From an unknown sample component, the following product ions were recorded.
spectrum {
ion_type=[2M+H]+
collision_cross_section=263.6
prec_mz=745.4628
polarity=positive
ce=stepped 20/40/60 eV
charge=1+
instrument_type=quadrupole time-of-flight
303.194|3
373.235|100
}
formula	C19H28N6O2
smiles	CC(C)C(=O)N1CC(CNc2ncnc3c2cnn3C)C2(CCOCC2)C1
